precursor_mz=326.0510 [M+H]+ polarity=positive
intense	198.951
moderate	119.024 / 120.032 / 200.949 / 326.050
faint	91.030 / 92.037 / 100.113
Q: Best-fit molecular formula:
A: C13H16BrN3O2
Q: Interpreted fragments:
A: 198.951 C6H4BrN2O+, 120.032 C6H4N2O+, 119.024 C6H3N2O+
Q: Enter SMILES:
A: C=C(C)CN(CC)C(=O)C(=O)Nc1cncc(Br)c1
Q: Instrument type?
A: Bruker timsTOF Pro 2
Q: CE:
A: 20/40/60 eV combined
